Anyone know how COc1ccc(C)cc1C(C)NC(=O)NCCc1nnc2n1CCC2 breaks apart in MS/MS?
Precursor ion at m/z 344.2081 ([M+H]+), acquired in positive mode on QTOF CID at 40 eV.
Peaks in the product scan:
# Abundant [>30%]
179.0936 [C8H11N4O+]
# Less abundant [5-30%]
149.0968 [C10H13O+], 136.0876 [C7H10N3+], 153.1141 [C7H13N4+], 124.0875 [C6H10N3+], 119.0861 [C9H11+]
# Low abundance [<5%]
134.0732 [C7H8N3+], 123.0793 [C8H11O+], 91.0545 [C7H7+], 117.0701 [C9H9+]
